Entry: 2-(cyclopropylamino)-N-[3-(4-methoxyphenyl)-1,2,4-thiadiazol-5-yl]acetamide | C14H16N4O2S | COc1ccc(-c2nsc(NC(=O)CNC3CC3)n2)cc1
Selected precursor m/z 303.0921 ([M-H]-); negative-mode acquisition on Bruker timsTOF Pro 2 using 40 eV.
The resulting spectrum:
(83.026 4)
(96.021 6)
(110.036 59)
(138.067 100)
(191.016 4)
(206.040 23)
(218.003 6)
Ion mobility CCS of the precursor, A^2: 177.9
